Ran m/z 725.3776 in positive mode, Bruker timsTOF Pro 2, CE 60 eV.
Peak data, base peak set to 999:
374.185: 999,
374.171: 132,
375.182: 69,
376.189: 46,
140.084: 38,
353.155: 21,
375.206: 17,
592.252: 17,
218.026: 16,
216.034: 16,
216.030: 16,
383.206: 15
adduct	[2M+Na]+
formula	C21H25N3O2
rdbe	11
smiles	COc1ccc2[nH]cc(C3CCN(C(=O)c4c(C)ccn4C)CC3)c2c1
